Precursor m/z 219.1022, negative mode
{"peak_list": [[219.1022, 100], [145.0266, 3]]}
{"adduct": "[M-H]-", "formula": "C13H16O3", "instrument": "Orbitrap ID-X", "collision_energy": "20% (normalized)"}
